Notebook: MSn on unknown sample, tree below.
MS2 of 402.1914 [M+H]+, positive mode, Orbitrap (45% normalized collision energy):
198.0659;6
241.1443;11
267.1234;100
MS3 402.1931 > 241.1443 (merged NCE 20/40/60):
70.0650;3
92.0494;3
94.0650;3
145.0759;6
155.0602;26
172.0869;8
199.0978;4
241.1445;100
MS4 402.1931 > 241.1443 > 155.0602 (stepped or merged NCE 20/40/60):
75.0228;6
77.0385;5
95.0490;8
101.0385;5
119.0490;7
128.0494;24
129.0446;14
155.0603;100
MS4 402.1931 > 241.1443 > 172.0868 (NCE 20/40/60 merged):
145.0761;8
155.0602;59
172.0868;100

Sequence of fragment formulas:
C23H24N5O2+ -(C9H7NO2)-> C14H17N4+ -(C4H10N2)-> C10H7N2+
C23H24N5O2+ -(C9H7NO2)-> C14H17N4+ -(C4H7N)-> C10H10N3+
Molecular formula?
C23H23N5O2
Canonical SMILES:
CC(=O)c1cccc(NC(=O)Nc2cccc(-c3ccc(N4CCCC4)nn3)c2)c1
What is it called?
3-(3-ACETYLPHENYL)-1-{3-[6-(PYRROLIDIN-1-YL)PYRIDAZIN-3-YL]PHENYL}UREA
